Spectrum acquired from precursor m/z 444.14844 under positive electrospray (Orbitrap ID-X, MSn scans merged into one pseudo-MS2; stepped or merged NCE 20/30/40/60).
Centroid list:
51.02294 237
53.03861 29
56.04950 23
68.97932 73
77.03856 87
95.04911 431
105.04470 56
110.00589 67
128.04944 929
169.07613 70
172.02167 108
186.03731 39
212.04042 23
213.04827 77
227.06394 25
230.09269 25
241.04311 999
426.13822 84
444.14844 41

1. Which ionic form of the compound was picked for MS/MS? [M+H]+
2. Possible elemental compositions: C24H21N5O2S (-1.0 ppm), C15H23FN9O2PS (-1.2 ppm), C14H29Cl2F2N3O6 (+2.3 ppm); 111 CHNOPSFCl formulas within 5 ppm
3. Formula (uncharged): C24H21N5O2S
4. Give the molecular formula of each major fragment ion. 426.13822 C24H20N5OS+, 241.04311 C13H9N2OS+, 77.03856 C6H5+
5. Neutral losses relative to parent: H2O (water) to 426.13822
6. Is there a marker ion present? 77.03856 = phenyl
7. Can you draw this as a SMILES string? Cc1nn(-c2ccccc2)c2sc(C(=O)Nc3c(C)n(C)n(-c4ccccc4)c3=O)cc12
